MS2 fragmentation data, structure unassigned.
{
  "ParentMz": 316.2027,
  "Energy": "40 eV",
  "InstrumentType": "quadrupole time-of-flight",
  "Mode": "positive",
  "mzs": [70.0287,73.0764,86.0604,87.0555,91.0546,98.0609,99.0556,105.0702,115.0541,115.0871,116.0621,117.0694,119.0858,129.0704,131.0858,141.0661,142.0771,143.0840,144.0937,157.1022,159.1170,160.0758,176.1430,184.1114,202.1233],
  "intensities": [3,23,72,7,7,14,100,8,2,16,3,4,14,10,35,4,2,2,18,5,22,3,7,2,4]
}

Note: [M+H]+ assumed; M = 316.2027 - 1.0073 = 315.1954 Da.
Exam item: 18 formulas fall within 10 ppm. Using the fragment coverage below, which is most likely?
C15H26FN3O3 -1.3 ppm, 78%
C18H25N3O2 +2.4 ppm, 100%
C11H22FN9O +7.3 ppm, 95%
Taking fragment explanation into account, C18H25N3O2 ranks highest (+2.4 ppm; RDBE 8).
Assign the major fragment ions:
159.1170 C12H15+, loss of C6H11N3O2
131.0858 C10H11+, loss of C8H15N3O2
99.0556 C4H7N2O+, loss of C14H19NO
86.0604 C4H8NO+, loss of C14H18N2O
73.0764 C3H9N2+, loss of C15H17NO2
Cleavage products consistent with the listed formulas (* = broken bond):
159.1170 *CC1(c2ccc(C)cc2C)CC1
The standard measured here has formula C18H25N3O2 and structure Cc1ccc(C2(CNC(=O)N3CCNC(=O)CC3)CC2)c(C)c1.
